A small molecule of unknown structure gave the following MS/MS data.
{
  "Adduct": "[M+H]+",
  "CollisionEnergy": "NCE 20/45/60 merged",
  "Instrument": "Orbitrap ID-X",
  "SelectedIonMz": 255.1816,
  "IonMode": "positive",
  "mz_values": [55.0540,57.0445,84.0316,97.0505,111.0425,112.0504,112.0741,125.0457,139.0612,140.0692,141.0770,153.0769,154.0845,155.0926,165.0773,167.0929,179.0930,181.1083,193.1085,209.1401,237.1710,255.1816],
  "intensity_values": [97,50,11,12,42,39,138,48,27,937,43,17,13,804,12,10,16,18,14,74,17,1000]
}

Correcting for [M+H]+, the parent compound comes out at 255.1816 - 1.0073 = 254.1743 Da.
Mass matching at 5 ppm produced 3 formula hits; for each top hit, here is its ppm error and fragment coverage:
C12H22N4O2 +0.2 ppm, 95%
C7H23ClN8 +3.6 ppm, 46%
C9H23FN4O3 -4.3 ppm, 3%
Alternative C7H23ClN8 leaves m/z 155.0926 unexplained; C12H22N4O2 annotates it as C6H11N4O+.
best_formula=C12H22N4O2 ppm_error=+0.2 rdbe=4
Key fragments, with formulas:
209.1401 C10H17N4O+, loss of C2H6O
155.0926 C6H11N4O+, loss of C6H12O
140.0692 C5H8N4O+, loss of C7H15O
112.0741 C4H8N4+, loss of C8H15O2
55.0540 C4H7+, loss of C8H16N4O2
Fragment-to-structure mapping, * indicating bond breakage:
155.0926 *Nc1nc(NC)ncc1OC
55.0540 *CCCC
Answer: Interferon receptor agonist; C12H22N4O2; n1cc(OC)c(NC(CO)CCCC)nc1NC
